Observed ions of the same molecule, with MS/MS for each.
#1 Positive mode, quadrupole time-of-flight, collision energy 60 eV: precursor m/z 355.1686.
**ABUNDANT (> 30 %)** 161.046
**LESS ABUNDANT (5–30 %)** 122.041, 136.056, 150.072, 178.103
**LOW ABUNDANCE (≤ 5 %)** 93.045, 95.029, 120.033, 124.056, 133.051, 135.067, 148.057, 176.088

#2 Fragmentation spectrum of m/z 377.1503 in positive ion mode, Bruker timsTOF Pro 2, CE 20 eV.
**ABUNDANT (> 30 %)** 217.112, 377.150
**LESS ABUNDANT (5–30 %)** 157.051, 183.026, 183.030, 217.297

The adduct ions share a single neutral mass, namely 354.1613 from 355.1686 as [M+H]+, 354.1611 from 377.1503 as [M+Na]+.
FORMULA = C18H19FN6O
FRAGMENTS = from the [M+H]+ precursor, 178.103 C11H13FN+; 161.046 C7H5N4O+; 150.072 C9H9FN+; 136.056 C8H7FN+; 122.041 C7H5FN+
SMILES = N(C(=O)NC1CCCN(c2ccccc2F)C1)c1nc2ccccn2n1
